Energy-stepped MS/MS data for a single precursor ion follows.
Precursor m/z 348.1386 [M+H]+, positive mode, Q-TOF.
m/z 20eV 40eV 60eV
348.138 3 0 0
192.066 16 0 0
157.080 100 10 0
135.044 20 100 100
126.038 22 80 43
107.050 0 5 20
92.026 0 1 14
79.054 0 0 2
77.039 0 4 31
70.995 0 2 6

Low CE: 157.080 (C7H13N2S+) most intense. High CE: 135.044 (C8H7O2+) most intense.
Give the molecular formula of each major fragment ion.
192.066 C10H10NO3+; 157.080 C7H13N2S+; 135.044 C8H7O2+; 126.038 C6H8NS+; 107.050 C7H7O+; 77.039 C6H5+
Which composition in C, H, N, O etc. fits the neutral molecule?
C17H21N3O3S
Elucidated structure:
CCc1nc(CN(C)C(=O)CNC(=O)c2ccc(OC)cc2)cs1
